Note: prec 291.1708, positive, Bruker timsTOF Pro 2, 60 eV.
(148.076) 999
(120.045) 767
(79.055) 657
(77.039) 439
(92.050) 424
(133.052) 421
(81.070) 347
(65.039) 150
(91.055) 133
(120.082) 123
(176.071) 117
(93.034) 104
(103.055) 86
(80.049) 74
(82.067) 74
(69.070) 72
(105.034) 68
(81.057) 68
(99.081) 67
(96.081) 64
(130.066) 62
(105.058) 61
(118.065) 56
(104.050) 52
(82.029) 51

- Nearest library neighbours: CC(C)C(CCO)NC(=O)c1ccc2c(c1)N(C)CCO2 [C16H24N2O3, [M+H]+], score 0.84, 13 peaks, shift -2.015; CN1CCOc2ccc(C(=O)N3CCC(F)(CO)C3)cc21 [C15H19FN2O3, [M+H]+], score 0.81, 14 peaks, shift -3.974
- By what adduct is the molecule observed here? [M+H]+
- Elemental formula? C16H22N2O3
- Structure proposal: CN1CCOc2ccc(C(=O)N3CCC(CCO)C3)cc21
- Assigned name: 2-[1-(4-methyl-3,4-dihydro-2H-1,4-benzoxazine-6-carbonyl)pyrrolidin-3-yl]ethan-1-ol
